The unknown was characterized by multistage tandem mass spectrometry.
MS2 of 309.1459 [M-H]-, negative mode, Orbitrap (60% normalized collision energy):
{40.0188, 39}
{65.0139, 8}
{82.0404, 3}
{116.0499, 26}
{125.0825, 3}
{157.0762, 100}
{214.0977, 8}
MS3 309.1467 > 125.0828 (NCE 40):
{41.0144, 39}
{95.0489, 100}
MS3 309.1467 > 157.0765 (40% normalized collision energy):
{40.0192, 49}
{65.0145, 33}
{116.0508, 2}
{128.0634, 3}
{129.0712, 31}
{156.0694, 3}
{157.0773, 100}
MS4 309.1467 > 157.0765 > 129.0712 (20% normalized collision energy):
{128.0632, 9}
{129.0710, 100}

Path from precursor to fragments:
C16H17N6O- -(C11H8N2O)-> C5H9N4-
C16H17N6O- -(C6H8N4O)-> C10H9N2- -(N2)-> C10H9-
- Deduce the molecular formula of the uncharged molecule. C16H18N6O
- Candidate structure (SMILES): Cc1ccc(-c2cc(C(=O)N(C)Cc3n[nH]c(C)n3)[nH]n2)cc1
